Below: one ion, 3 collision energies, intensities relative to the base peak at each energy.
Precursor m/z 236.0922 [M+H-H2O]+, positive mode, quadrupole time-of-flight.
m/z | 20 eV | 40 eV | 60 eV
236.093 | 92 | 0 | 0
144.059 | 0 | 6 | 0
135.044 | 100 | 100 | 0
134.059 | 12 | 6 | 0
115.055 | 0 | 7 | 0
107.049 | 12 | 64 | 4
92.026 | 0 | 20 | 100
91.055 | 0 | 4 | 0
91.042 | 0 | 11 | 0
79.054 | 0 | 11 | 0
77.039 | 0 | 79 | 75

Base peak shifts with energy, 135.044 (C8H7O2+) first, then 92.026 (C6H4O+) at the top of the ramp.
{"fragments": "135.044 C8H7O2+, 134.059 C8H8NO+, 107.049 C7H7O+, 92.026 C6H4O+, 91.042 C6H5N+, 79.054 C6H7+, 77.039 C6H5+", "formula": "C12H15NO5", "smiles": "COc1cccc(C(=O)NCC(C)(O)C(=O)O)c1", "name": "2-hydroxy-3-[(3-methoxyphenyl)formamido]-2-methylpropanoic acid"}
